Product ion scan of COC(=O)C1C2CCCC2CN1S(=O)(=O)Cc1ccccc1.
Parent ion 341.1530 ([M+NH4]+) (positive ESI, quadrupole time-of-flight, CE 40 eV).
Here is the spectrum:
- 91.054 | 100
- 125.132 | 9
- 135.025 | 3
- 176.074 | 9
Collision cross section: 260.2
